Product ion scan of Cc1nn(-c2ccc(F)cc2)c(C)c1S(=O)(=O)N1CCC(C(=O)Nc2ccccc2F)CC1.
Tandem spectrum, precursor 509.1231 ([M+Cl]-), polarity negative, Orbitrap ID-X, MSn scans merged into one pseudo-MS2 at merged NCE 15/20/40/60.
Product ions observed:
mass | relative abundance
110.0407 | 20
173.0348 | 13
189.0824 | 57
253.0446 | 26
268.0549 | 100
362.0981 | 5
453.1398 | 12
473.1459 | 56
509.1227 | 15
